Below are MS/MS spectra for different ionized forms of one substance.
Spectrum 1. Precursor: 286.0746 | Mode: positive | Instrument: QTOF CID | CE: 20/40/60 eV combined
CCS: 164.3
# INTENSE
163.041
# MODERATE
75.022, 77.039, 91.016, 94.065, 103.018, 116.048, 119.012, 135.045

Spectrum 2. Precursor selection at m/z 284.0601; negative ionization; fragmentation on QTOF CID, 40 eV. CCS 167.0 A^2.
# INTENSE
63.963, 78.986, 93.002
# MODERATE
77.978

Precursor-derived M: 285.0673 from 286.0746 as [M+H]+; 285.0674 from 284.0601 as [M-H]-.
What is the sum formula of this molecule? C12H15NO5S
Which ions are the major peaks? from the [M-H]- precursor, 93.002 C2H5O2S-, 78.986 CH3O2S-, 77.978 CH2O2S-, 63.963 O2S-
Give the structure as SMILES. c1cc(C(=O)OC)ccc1C(=O)NCCS(C)(=O)=O
